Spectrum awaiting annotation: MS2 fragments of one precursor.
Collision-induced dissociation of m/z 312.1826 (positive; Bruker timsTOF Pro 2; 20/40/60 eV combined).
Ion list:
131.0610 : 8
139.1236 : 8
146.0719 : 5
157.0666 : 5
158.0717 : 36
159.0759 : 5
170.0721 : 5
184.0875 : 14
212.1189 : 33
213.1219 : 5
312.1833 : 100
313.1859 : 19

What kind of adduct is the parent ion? [M+H]+. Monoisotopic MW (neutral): 311.1746. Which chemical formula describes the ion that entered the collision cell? C17H22N5O+. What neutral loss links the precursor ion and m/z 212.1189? C4H8N2O. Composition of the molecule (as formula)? C17H21N5O. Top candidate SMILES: O=C1CNCCN1C1CCCN(c2ccnc3ccncc23)C1. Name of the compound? 1-[1-(1,6-naphthyridin-4-yl)piperidin-3-yl]piperazin-2-one.
